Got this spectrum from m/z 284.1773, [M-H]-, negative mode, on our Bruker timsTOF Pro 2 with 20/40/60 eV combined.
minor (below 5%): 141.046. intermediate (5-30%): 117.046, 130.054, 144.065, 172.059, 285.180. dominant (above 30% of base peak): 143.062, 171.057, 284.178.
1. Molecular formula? C17H23N3O
2. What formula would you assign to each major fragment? 171.057 C10H7N2O-, 143.062 C9H7N2-, 130.054 C8H6N2-, 117.046 C7H5N2-
3. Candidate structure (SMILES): CCC1CCCCN1C(=O)CCc1nc2ccccc2[nH]1
